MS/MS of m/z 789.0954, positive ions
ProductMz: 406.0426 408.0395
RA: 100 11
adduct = [2M+Na]+
formula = C16H18ClN3O2S2
instrument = Bruker timsTOF Pro 2
collision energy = stepped 20/40/60 eV
ccs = 268.2
